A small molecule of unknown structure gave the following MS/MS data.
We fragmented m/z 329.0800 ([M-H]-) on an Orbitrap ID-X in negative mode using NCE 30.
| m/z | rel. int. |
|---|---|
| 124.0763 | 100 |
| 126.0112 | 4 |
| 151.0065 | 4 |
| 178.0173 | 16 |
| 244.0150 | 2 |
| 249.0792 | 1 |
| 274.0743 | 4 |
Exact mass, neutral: 330.0884
Q: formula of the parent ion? C16H14ClN4O2-
Assign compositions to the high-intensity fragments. 274.0743 C14H13ClN3O-; 178.0173 C8H5ClN3-; 124.0763 C7H10NO-
State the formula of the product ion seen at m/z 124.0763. C7H10NO-
Identify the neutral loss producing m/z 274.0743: C2HNO
Neutral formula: C16H15ClN4O2
Q: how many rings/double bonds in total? 11
Predicted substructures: ketone; aniline nitrogen; nitrile; benzene ring; aryl chloride
Annotation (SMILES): CC(C)(C)c1cc(C(=O)C(C#N)=NNc2cccc(Cl)c2)no1
Name: ESI-09
